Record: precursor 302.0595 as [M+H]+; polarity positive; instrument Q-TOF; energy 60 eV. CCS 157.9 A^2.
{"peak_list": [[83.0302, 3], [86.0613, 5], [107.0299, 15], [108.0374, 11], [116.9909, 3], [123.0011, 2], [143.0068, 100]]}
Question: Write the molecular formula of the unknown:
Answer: C13H13ClFNO4
Question: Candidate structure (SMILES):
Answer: C1C(C(=O)O)OCCN1C(=O)Cc1c(F)cccc1Cl
